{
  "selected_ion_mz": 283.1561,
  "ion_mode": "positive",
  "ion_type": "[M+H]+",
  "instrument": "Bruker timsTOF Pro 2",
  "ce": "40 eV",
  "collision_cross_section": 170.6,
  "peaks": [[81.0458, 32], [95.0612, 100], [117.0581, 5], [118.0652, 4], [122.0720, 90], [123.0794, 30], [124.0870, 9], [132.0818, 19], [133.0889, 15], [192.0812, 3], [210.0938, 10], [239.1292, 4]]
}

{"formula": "C16H18N4O", "smiles": "O=C(c1cc(C)nc(NC)n1)N1CCc2cccc(C)c21", "name": "N,4-dimethyl-6-(7-methyl-2,3-dihydro-1H-indole-1-carbonyl)pyrimidin-2-amine"}
